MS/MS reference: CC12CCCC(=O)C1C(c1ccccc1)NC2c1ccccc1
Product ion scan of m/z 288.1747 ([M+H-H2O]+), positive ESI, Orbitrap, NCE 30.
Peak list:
MAJOR, >30%: m/z 91.0539,141.0696,183.1168,288.1758
MODERATE, 5-30%: m/z 106.0648,129.0695,143.0852,155.0854,232.1126
